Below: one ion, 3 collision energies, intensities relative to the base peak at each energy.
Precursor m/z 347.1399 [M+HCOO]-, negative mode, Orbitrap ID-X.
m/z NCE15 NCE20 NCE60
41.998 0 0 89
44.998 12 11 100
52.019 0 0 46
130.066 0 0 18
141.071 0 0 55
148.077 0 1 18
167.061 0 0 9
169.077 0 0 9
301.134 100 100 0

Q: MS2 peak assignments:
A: 301.134 C20H17N2O-, 148.077 C9H10NO-, 130.066 C9H8N-, 52.019 C3H2N-, 41.998 CNO-
Q: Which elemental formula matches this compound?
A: C20H18N2O
Q: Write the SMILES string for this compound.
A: O=C(CCc1ccccc1)NN=Cc1cccc2ccccc12
Q: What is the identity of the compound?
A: N'-(1-naphthylmethylene)-3-phenylpropanohydrazide
